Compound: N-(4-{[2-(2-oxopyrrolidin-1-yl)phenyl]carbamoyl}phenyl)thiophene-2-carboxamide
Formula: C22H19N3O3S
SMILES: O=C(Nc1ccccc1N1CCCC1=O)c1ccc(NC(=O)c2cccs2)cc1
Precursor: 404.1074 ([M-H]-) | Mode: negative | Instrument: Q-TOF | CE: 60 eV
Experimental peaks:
320.105 ... 4 C18H14N3O3-
234.067 ... 12 C14H8N3O-
201.067 ... 6 C11H9N2O2-
162.019 ... 4
157.077 ... 5 C10H9N2-
155.063 ... 6 C10H7N2-
133.041 ... 36 C7H5N2O-
132.033 ... 9 C7H4N2O-
118.030 ... 56 C7H4NO-
117.046 ... 6 C7H5N2-
84.045 ... 3 C4H6NO-
82.996 ... 100 C4H3S-
